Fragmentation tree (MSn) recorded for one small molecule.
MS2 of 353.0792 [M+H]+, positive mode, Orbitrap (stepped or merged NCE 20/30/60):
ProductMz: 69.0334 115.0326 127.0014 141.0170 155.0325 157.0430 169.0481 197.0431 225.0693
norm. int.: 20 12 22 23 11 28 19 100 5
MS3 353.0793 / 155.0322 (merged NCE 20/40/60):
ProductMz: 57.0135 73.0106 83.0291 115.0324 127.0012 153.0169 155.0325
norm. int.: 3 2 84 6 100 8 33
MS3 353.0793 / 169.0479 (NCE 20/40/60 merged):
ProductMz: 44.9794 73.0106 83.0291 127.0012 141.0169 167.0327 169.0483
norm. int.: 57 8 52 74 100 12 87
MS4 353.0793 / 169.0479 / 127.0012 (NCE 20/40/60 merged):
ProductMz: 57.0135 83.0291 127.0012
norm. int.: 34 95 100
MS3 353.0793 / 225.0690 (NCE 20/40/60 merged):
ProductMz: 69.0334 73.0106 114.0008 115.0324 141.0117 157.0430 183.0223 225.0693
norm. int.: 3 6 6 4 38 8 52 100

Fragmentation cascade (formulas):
C16H18FN2O2S2+, minus C8H10N2O2S gives C8H8FS+
C16H18FN2O2S2+, minus C7H8N2O2S gives C9H10FS+, minus C3H6 gives C6H4FS+
C16H18FN2O2S2+, minus C6H5FS gives C10H13N2O2S+
Formula	C16H17FN2O2S2
Smiles	CC(=O)c1sc(NC(=O)CCCSc2ccc(F)cc2)nc1C
